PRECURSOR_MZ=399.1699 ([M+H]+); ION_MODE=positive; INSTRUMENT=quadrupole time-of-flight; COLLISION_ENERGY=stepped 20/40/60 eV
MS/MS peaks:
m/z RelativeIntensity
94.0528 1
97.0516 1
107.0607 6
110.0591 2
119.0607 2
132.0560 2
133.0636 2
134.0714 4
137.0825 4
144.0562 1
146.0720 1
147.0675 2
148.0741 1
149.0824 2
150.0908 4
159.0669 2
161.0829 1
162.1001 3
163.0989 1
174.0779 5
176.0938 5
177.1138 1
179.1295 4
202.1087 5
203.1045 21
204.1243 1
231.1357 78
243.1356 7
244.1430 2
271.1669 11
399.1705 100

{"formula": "C20H23ClN6O", "groups": "aniline nitrogen, benzene ring, pyrrolidine, pyrimidine, aryl chloride", "smiles": "CCn1c(CCc2cncnc2)nnc1N1CCC(Oc2ccccc2Cl)C1", "name": "5-(2-{5-[3-(2-chlorophenoxy)pyrrolidin-1-yl]-4-ethyl-4H-1,2,4-triazol-3-yl}ethyl)pyrimidine"}
